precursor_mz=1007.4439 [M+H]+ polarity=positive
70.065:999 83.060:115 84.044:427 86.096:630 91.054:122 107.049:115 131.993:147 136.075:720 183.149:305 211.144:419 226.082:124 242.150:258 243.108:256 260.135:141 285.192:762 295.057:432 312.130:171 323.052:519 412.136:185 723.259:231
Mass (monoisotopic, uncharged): 1006.4365
Proposed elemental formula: C43H66N12O12S2
Interpreted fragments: 723.259 C30H43N8O9S2+, 285.192 C13H25N4O3+, 242.150 C11H20N3O3+, 136.075 C8H10NO+, 107.049 C7H7O+, 91.054 C7H7+, 86.096 C5H12N+, 70.065 C4H8N+
Molecule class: Organic acids and derivatives > Carboxylic acids and derivatives > Amino acids, peptides, and analogues
Biosynthetic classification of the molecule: Amino acids and Peptides; Oligopeptides
Enter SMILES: CCC(C)C1NC(=O)C(Cc2ccc(O)cc2)NC(=O)C(N)CSSCC(C(=O)N2CCCC2C(=O)NC(CC(C)C)C(=O)NCC(N)=O)NC(=O)C(CC(N)=O)NC(=O)C(CCC(N)=O)NC1=O
Best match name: oxystin
In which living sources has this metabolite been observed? Oxystelma esculentum
Instrument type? Orbitrap ID-X
CE: stepped or merged NCE 20/30/60
